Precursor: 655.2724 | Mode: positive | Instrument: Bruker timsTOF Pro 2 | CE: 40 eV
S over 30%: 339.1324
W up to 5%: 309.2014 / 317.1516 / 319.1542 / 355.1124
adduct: [2M+Na]+
formula: C17H20N2O4
precursor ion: C34H40N4NaO8+
fragments: 339.1324 C17H20N2NaO4+
